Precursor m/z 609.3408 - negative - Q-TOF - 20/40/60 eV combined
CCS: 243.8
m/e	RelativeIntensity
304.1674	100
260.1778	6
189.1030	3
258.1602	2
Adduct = [2M-H]-
Formula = C16H23N3O3
Name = (2R)-4-methyl-2-{[2-(pyrrolidin-1-yl)pyridin-3-yl]formamido}pentanoic acid
Smiles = CC(C)CC(NC(=O)c1cccnc1N1CCCC1)C(=O)O
